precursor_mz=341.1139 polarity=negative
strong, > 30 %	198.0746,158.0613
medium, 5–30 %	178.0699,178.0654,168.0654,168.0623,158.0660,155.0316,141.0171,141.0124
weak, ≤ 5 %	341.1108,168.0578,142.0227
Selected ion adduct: [M-H]-
What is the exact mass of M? 342.1214
Which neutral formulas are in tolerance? C16H20F2N2O2S (-0.5 ppm), C19H22N2S2 (-3.7 ppm), C8H19ClF4N6O2 (+5.2 ppm), C14H14N8O3 (+6.7 ppm), C10H18F3N6O2P (+9.0 ppm); 79 CHNOPSFCl formulas within 10 ppm
What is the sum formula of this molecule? C16H20F2N2O2S
Annotate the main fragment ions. 198.0746 C10H10F2NO-, 168.0623 C9H8F2N-, 158.0613 C10H8NO-, 155.0316 C8H5F2O-, 141.0124 C5H5N2OS-
Structure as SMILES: O=C(NC1CCSCC1)N1CCOC(c2ccc(F)c(F)c2)C1
Instrument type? Bruker timsTOF Pro 2
Which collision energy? 20 eV
Collision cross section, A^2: 180.2
